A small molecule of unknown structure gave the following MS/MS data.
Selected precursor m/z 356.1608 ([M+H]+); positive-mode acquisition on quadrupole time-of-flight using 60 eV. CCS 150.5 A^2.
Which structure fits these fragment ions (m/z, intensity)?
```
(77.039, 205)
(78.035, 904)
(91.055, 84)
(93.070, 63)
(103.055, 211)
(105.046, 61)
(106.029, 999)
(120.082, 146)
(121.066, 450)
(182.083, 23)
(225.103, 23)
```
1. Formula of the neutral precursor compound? C19H21N3O4
2. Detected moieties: carboxylic acid; amide; benzene ring; pyridine
3. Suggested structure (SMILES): CC(NC(=O)C(C)(C)C(=O)O)c1ccc(NC(=O)c2ccncc2)cc1
